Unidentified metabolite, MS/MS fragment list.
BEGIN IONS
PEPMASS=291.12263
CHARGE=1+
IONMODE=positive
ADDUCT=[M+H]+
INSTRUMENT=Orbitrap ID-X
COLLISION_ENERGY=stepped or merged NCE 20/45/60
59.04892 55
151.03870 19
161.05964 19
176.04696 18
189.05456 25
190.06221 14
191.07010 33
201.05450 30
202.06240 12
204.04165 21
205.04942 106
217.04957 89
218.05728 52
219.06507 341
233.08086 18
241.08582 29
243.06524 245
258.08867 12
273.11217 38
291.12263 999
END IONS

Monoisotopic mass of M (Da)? 290.1154. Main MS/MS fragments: 243.06524 C14H11O4+, 219.06507 C12H11O4+, 217.04957 C12H9O4+, 205.04942 C11H9O4+, 59.04892 C3H7O+. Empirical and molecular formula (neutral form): C16H18O5. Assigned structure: COc1c2c(cc3oc(C)cc(=O)c13)OC(C(C)(C)O)C2. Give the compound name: 5-O-Methylvisamminol.
